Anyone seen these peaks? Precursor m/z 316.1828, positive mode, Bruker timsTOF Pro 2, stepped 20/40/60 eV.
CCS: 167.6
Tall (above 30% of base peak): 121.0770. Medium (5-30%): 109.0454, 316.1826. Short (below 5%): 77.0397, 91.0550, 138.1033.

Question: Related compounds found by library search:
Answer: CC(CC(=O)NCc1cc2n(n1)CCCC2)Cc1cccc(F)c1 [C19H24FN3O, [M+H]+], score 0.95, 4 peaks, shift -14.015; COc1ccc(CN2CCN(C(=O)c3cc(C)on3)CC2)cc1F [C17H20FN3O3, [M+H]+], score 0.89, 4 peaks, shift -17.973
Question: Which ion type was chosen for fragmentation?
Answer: [M+H]+
Question: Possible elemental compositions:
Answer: C18H22FN3O (+2.6 ppm), C10H21N9O3 (-3.8 ppm), C10H26FN5O3S (+4.7 ppm), C13H25N5O2S (+8.3 ppm), C9H26ClN7O3 (-9.7 ppm); 22 CHNOPSFCl formulas within 10 ppm
Question: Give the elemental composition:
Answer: C18H22FN3O
Question: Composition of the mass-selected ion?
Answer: C18H23FN3O+
Question: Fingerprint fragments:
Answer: 109.0454 = fluorobenzyl
Question: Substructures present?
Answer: amide, benzene ring, pyrazole, aryl fluoride
Question: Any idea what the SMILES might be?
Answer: CC(CC(=O)NCc1cc2n(n1)CCC2)Cc1cccc(F)c1
Question: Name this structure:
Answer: 4-(3-fluorophenyl)-3-methyl-N-({4H,5H,6H-pyrrolo[1,2-b]pyrazol-2-yl}methyl)butanamide
